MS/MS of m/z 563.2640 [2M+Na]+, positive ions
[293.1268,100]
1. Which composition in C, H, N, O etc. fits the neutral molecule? C16H18N2O2
2. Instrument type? Bruker timsTOF Pro 2
3. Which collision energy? 20 eV
4. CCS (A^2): 249.5
